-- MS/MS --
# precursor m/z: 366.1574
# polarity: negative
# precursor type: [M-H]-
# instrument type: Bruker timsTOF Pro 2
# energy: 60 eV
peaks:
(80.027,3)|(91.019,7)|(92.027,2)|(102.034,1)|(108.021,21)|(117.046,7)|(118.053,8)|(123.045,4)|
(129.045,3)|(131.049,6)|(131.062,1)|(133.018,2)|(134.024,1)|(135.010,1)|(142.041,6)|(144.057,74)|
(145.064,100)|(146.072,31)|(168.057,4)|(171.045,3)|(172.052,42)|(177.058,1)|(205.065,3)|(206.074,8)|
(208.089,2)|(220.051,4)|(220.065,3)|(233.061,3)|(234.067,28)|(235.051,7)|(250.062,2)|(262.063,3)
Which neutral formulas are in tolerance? C18H29Cl2F2N (+0.4 ppm), C19H21N5O3 (+0.6 ppm), C11H22F5N5O3 (+1.1 ppm), C19H29NO2S2 (+1.9 ppm), C14H22ClN9O (+3.0 ppm); 57 CHNOPSFCl formulas within 10 ppm. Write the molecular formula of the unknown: C19H21N5O3. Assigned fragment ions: 145.064 C10H9O-; 144.057 C8H6N3-; 142.041 C8H4N3-; 131.049 C9H7O-; 123.045 C7H7O2-; 91.019 C6H3O-. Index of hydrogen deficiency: 12. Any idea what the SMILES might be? CCCOc1cc(OC)ccc1C(=O)Nc1cc(-n2cnnn2)ccc1C.
